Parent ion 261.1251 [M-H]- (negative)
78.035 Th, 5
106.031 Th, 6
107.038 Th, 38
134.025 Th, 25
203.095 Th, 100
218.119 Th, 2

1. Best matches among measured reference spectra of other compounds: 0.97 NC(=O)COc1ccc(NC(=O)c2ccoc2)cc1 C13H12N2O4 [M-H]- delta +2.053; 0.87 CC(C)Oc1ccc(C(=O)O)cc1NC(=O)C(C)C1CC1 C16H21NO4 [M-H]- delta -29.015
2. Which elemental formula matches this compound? C14H18N2O3
3. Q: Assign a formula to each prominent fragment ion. 203.095 C12H13NO2-, 134.025 C7H4NO2-, 107.038 C6H5NO-, 106.031 C6H4NO-, 78.035 C5H4N-
4. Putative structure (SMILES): CC1(C)CC1C(=O)Nc1ccc(OCC(N)=O)cc1
5. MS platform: Bruker timsTOF Pro 2
6. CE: stepped 20/40/60 eV
7. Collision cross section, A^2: 170.6
